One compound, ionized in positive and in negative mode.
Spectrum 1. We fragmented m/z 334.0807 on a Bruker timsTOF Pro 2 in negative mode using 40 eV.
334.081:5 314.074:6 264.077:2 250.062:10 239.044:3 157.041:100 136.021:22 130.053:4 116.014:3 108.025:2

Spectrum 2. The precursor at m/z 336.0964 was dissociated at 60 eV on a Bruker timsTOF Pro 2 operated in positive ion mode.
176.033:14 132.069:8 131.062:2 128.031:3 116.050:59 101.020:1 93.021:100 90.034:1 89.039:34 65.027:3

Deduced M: 335.0880 from 334.0807 as [M-H]-; 335.0891 from 336.0964 as [M+H]+.
Question: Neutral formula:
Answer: C16H12F3N3O2
Question: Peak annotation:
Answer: from the [M+H]+ precursor, 176.033 C7H5F3NO+, 132.069 C8H8N2+, 128.031 C6H4F2N+, 116.050 C8H6N+, 93.021 C5H3NO+
Question: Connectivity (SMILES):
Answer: O=C(Nc1ccc2[nH]ccc2c1)c1cccc(OCC(F)(F)F)n1
